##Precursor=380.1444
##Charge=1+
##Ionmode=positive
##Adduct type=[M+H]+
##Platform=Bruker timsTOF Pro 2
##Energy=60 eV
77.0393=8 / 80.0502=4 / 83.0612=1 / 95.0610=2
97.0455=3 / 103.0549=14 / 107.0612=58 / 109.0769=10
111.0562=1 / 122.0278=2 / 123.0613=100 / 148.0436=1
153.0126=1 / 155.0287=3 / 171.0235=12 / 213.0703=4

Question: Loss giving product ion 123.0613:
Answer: C10H15N3O3S
Question: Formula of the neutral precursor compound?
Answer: C18H22FN3O3S
Question: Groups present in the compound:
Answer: amide, benzene ring, pyrazole, aryl fluoride
Question: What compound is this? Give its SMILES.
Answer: C(C(=O)N1CCCS(=O)(=O)CC1c1cnn(C)c1)c1cc(C)ccc1F
